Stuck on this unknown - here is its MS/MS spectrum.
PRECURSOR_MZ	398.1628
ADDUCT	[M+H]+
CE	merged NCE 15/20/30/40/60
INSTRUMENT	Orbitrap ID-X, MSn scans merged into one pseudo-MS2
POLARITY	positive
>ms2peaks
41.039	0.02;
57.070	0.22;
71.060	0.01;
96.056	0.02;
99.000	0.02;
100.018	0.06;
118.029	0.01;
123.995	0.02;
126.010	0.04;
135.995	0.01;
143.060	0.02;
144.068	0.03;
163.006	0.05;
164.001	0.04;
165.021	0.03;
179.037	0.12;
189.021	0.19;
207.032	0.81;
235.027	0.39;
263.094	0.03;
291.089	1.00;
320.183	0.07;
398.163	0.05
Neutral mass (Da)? 397.1557
Precursor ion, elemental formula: C22H25ClN3O2+
Top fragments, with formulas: 291.089 C15H16ClN2O2+, 235.027 C11H8ClN2O2+, 207.032 C10H8ClN2O+, 189.021 C10H6ClN2+, 57.070 C4H9+
The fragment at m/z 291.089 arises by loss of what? C7H9N
Which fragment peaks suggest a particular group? 57.070 = butyl cation
Predicted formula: C22H24ClN3O2
IHD? 12
In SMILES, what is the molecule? Cc1cccc(NC(=O)CCc2nc3cc(Cl)ccc3n(CC(C)C)c2=O)c1
